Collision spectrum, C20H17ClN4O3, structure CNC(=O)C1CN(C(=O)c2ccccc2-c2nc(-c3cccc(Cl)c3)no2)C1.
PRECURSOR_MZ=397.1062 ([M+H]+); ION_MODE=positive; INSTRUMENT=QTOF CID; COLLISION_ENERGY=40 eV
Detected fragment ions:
283.0279 | 100 "C15H8ClN2O2+"; 130.0301 | 31 "C8H4NO+"; 111.0003 | 5 "C6H4Cl+"; 102.0344 | 3 "C7H4N+"
CCS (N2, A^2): 186.3
